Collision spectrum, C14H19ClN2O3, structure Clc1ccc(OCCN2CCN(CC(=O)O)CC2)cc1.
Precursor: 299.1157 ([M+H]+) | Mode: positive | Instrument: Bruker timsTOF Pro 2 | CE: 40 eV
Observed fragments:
97.0762 100
99.0920 98
112.0999 82
102.0554 52
98.0839 45
142.0738 41
155.0263 29
198.0674 29
210.0686 28
111.0917 21
238.0868 20
91.0549 19
